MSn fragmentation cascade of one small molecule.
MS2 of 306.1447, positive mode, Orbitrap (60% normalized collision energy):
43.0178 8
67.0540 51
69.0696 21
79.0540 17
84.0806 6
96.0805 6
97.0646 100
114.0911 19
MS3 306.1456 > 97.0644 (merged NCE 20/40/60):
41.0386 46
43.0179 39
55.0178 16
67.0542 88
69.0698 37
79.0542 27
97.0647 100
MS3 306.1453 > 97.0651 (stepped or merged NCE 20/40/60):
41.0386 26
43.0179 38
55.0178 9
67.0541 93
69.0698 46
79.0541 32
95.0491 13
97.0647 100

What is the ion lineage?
C15H20N3O4+ -(C9H11N3O3)-> C6H9O+
C15H20N3O4+ -(C9H11N3O3)-> C6H9O+
ADDUCT	[M+H]+
FORMULA	C15H19N3O4
SMILES	NC(C(=O)Nc1ccc2c(c1)OCC(=O)N2)C1CCOCC1
